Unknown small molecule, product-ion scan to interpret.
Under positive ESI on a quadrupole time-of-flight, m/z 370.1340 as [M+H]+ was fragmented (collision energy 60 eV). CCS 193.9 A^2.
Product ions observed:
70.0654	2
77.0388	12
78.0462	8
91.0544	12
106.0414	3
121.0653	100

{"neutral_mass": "369.1259", "precursor_ion": "C18H20N5O2S+", "fragments": "121.0653 C8H9O+, 91.0544 C7H7+, 78.0462 C6H6+, 77.0388 C6H5+", "diagnostic_ions": "121.0653 = methoxybenzyl, 91.0544 = benzyl/tropylium, 77.0388 = phenyl", "formula": "C18H19N5O2S", "rdbe": "12", "groups": "amide, methoxy, benzene ring, thiophene", "smiles": "COc1ccc(CN(C(=O)Cn2nnc(-c3cccs3)n2)C2CC2)cc1", "name": "N-cyclopropyl-N-[(4-methoxyphenyl)methyl]-2-[5-(thiophen-2-yl)-2H-1,2,3,4-tetrazol-2-yl]acetamide"}
